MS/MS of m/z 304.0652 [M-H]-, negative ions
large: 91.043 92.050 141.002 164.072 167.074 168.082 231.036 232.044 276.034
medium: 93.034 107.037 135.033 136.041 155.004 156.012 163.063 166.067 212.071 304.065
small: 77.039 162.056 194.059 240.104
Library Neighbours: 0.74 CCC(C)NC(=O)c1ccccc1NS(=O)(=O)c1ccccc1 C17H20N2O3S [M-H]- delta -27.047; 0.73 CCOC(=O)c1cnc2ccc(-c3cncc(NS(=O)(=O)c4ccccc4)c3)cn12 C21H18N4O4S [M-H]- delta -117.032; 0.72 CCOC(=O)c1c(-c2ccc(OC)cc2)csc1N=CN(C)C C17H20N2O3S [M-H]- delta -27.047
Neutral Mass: 305.0722
Formula: C15H15NO4S
Neutral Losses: C2H4 (ethylene) to 276.034
Rdbe: 9
Smiles: CCOC(=O)c1cccc(NS(=O)(=O)c2ccccc2)c1
Instrument: Bruker timsTOF Pro 2
Collision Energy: 40 eV
Ccs: 171.1
